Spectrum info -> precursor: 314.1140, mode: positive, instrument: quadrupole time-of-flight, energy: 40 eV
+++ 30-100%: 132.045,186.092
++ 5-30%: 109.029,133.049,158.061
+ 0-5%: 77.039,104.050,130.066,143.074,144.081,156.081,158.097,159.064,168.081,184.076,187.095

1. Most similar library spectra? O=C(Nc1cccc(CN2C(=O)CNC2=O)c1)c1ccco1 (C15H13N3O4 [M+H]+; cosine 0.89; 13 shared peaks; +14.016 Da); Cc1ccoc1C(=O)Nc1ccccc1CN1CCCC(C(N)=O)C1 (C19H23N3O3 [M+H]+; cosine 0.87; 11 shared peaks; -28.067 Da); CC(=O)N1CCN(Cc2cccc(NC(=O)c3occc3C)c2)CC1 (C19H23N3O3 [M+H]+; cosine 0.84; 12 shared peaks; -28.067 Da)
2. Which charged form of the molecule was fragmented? [M+H]+
3. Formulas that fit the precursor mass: C16H15N3O4 (+1.5 ppm), C10H21Cl2N5O2 (-1.6 ppm), C14H20NO5P (-3.8 ppm); 44 CHNOPSFCl formulas within 10 ppm
4. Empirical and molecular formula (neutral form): C16H15N3O4
5. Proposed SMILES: c1cc(CN2C(=O)CNC2=O)cc(NC(=O)c2occc2C)c1
6. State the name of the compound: N-{3-[(2,5-dioxoimidazolidin-1-yl)methyl]phenyl}-3-methylfuran-2-carboxamide
